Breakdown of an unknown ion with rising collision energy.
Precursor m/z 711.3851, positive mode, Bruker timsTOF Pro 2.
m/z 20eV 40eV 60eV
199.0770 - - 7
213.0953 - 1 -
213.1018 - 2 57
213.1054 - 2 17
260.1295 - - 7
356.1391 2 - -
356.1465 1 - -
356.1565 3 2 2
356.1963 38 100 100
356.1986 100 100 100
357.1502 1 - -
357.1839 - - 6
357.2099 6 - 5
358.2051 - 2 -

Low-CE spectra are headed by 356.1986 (C20H26N3O3+); high-CE spectra are headed by 356.1963 (C20H26N3O3+).
Adduct: [2M+H]+
Formula: C20H25N3O3
Smiles: Cc1cc(C)n(Cc2cccc(C(=O)N3CCOCC34CCOC4)c2)n1
